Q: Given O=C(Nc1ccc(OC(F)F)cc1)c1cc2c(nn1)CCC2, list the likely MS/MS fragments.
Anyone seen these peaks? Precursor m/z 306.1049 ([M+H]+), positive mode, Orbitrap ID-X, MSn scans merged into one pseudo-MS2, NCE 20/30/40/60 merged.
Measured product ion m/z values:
strong (>30%): 306.105 238.098 288.095 92.049 165.066
medium (5-30%): 65.038 91.054 119.060 108.044 158.041 123.035 121.076
weak (<5%): 232.057 193.089 113.040 220.057 210.091 210.103 155.060 286.099
